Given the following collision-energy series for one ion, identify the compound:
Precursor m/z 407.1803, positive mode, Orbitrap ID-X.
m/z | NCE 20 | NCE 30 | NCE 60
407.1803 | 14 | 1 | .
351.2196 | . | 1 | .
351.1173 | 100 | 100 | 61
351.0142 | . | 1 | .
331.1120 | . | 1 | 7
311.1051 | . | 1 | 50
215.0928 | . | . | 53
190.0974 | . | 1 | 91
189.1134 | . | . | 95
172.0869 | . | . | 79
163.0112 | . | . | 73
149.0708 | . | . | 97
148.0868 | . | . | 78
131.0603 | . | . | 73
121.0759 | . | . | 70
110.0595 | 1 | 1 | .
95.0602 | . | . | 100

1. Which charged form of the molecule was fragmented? [M+H]+
2. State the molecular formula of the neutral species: C19H21F3N6O
3. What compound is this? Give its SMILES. Cc1cc(C)n(-c2ccc(NC(=O)c3cnn(C(C)(C)C)c3C(F)(F)F)cn2)n1
